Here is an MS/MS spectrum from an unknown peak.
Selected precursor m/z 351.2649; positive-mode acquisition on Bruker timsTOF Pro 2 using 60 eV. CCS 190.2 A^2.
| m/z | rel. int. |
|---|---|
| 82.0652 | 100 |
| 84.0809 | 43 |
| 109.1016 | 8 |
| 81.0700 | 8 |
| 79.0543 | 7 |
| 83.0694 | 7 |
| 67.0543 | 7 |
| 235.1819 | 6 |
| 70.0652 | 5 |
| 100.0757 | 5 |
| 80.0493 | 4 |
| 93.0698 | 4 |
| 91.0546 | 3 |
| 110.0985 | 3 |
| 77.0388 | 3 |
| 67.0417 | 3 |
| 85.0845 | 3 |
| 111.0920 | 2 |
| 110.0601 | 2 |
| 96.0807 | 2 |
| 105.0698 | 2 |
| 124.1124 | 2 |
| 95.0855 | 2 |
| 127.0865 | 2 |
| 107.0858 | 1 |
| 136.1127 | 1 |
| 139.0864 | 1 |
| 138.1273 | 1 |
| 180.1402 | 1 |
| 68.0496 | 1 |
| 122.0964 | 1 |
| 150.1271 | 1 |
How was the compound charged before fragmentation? [M+H]+
Uncharged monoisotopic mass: 350.2569
Major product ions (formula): 109.1016 C8H13+, 84.0809 C5H10N+, 82.0652 C5H8N+
Single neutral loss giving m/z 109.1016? C12H22N2O3
Fingerprint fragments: 70.0652 = pyrrolinium (proline/pyrrolidine immonium)
Write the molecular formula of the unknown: C20H34N2O3
Sum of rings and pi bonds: 5
Elucidated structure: CC1(O)CCOCC1C1CCCN1CC(=O)NCCC1=CCCCC1
